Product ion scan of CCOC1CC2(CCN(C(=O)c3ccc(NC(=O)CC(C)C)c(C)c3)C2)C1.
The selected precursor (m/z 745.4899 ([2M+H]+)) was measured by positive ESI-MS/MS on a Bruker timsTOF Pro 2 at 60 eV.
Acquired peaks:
134.061 | 13 C8H8NO+
218.118 | 52 C13H16NO2+
327.208 | 25 C20H27N2O2+
373.250 | 100 C22H33N2O3+
CCS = 287.4
